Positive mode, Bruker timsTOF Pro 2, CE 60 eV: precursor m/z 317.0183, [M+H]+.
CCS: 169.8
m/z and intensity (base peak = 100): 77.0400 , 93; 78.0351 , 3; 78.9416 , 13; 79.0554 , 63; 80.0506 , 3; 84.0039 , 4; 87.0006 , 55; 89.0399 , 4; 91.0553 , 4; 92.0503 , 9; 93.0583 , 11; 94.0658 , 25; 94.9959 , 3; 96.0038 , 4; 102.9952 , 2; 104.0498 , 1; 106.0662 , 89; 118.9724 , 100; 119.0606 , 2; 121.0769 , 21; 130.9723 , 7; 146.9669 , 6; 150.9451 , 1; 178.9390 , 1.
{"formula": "C12H13ClN2O2S2", "smiles": "Cc1cccc(CNS(=O)(=O)c2cc(C)c(Cl)s2)n1"}
